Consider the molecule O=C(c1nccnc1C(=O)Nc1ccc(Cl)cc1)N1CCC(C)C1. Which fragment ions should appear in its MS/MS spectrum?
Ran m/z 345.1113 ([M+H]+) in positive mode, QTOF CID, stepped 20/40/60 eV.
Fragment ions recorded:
69.0705 [3%] <C5H9+>
79.0293 [13%] <C4H3N2+>
104.0245 [3%] <C5H2N3+>
132.0197 [4%] <C6H2N3O+>
150.0305 [11%] <C6H4N3O2+>
162.0305 [22%] <C7H4N3O2+>
218.0932 [100%] <C11H12N3O2+>
260.0226 [2%] <C12H7ClN3O2+>
CCS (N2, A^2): 183.1
